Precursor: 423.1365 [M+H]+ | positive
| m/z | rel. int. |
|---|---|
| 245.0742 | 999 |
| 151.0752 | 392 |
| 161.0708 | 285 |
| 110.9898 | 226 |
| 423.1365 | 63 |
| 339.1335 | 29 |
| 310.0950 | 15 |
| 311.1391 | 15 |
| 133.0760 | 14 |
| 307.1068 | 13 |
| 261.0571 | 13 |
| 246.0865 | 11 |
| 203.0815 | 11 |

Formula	C23H22N2O4S
Groups	amide; methoxy; benzene ring; thiophene
Smiles	COc1ccc(CC(=O)Nc2ccc3c(c2)N(C(=O)c2cccs2)CC3)cc1OC
Instrument	Orbitrap ID-X
Collision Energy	30% (normalized)
